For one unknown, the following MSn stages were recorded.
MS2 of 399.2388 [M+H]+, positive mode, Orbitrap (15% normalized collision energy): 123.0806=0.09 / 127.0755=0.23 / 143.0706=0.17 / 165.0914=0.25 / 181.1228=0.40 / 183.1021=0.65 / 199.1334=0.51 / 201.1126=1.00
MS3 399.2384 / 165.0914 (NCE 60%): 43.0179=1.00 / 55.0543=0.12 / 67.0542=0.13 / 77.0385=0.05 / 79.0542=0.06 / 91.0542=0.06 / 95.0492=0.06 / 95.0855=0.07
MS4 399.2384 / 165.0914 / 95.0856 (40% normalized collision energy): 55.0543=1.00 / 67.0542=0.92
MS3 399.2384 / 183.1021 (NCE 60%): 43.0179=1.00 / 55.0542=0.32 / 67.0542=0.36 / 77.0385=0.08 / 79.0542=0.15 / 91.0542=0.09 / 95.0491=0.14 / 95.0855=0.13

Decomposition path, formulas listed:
C21H35O7+, minus C11H22O5 gives C10H13O2+, minus C3H2O2 gives C7H11+
C21H35O7+, minus C11H20O4 gives C10H15O3+
FORMULA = C21H34O7
CLASS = Dicarboxylic acids and derivatives
SMILES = CCC(CC1CCC(C(C)C(=O)O)O1)OC(=O)C(C)C1CCC(CC(C)=O)O1
